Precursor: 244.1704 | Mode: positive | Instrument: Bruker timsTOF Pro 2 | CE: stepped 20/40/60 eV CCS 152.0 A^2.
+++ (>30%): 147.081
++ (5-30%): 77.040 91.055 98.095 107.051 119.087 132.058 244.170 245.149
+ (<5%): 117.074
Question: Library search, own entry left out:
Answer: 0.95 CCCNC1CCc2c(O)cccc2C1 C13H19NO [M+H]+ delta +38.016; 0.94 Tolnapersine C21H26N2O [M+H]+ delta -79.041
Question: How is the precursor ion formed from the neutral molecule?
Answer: [M+H-H2O]+
Question: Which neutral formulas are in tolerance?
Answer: C9H23N7S (+0.5 ppm), C13H24FNO3 (-1.3 ppm), C16H23NO2 (+3.1 ppm), C11H24ClN5 (+6.4 ppm), C9H20FN7O (+9.0 ppm); 6 CHNOPSFCl formulas within 10 ppm
Question: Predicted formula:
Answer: C16H23NO2
Question: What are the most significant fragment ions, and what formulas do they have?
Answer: 147.081 C10H11O+, 132.058 C9H8O+, 119.087 C9H11+, 107.051 C7H7O+, 98.095 C6H12N+, 91.055 C7H7+, 77.040 C6H5+
Question: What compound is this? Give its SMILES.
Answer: c1ccc2c(c1)OCCCC2NC1CCC(O)CC1
Question: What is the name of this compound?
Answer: 4-[(2,3,4,5-tetrahydro-1-benzoxepin-5-yl)amino]cyclohexan-1-ol
